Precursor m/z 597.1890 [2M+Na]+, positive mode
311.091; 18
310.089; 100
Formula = C11H12F3N5O
Instrument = Bruker timsTOF Pro 2
Collision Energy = 20 eV
Ccs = 228.9
